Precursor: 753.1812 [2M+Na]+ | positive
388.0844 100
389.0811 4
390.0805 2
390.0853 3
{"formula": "C18H15N5O2S", "instrument": "Bruker timsTOF Pro 2", "collision_energy": "20 eV", "ccs": "273.9"}
